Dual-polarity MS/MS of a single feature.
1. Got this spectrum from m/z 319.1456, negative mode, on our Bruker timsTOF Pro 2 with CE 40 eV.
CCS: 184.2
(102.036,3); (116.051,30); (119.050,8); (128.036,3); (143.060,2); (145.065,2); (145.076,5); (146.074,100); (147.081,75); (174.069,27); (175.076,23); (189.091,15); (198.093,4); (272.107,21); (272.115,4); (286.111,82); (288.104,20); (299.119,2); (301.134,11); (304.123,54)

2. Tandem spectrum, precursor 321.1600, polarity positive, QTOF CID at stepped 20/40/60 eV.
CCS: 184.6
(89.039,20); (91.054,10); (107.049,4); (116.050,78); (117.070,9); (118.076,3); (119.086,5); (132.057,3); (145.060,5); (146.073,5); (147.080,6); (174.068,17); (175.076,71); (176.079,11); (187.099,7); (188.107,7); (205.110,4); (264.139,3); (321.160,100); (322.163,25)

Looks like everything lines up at 320.1529 from 319.1456 as [M-H]-, 320.1527 from 321.1600 as [M+H]+ neutral.
What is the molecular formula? C20H20N2O2
Fragment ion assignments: from the [M-H]- precursor, 304.123 C19H16N2O2-, 286.111 C19H14N2O-, 147.081 C10H11O-, 146.074 C10H10O-, 116.051 C8H6N-
Output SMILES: CN(Cc1ccc(C#N)cc1)C(=O)c1cc2c(cc1O)CCCC2
